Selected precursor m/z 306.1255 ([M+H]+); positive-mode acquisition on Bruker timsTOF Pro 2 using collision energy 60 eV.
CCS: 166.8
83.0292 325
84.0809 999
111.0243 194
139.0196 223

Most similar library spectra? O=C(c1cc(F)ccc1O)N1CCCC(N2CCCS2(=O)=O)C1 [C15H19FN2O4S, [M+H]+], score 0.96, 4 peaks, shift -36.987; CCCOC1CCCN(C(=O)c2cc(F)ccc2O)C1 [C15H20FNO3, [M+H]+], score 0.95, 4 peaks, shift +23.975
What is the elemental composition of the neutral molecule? C15H16FN3O3
Are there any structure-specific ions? 84.0809 = tetrahydropyridinium (piperidine type)
State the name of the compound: 4-fluoro-2-[2-(3-methyl-1,2,4-oxadiazol-5-yl)piperidine-1-carbonyl]phenol
Report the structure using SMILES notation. Cc1noc(C2CCCCN2C(=O)c2cc(F)ccc2O)n1
